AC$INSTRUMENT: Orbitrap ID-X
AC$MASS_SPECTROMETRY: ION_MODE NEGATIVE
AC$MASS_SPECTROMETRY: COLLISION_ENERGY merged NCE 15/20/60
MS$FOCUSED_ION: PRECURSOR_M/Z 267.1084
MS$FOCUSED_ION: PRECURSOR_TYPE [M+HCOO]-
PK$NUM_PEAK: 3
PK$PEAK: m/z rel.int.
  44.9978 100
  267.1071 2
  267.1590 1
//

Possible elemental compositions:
C9H18O6 (-0.6 ppm), C8H13F3N4 (+4.3 ppm), C10H22OS2 (-4.5 ppm); 4 CHNOPSFCl formulas within 5 ppm
Proposed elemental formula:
C9H18O6
Calc. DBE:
1
SMILES:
CC(C)OC1OC(CO)C(O)C(O)C1O
What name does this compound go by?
Isopropyl beta-d-glucopyranoside
